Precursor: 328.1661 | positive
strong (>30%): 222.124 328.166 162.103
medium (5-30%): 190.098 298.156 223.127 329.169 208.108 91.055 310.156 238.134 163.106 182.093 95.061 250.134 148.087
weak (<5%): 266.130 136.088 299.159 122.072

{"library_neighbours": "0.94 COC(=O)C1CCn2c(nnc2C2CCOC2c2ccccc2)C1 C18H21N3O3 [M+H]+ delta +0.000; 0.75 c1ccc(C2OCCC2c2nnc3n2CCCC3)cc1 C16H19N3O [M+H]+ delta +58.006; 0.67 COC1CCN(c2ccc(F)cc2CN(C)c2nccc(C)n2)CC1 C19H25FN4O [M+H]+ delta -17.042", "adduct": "[M+H]+", "formula": "C18H21N3O3", "fragments": "298.156 C17H20N3O2+; 222.124 C11H16N3O2+; 208.108 C10H14N3O2+; 190.098 C10H12N3O+; 162.103 C9H12N3+", "diagnostic_ions": "91.055 = benzyl/tropylium", "smiles": "COC(=O)C1CCc2nnc(C3CCOC3c3ccccc3)n2C1", "instrument": "Bruker timsTOF Pro 2", "collision_energy": "40 eV", "ccs": "175.1"}
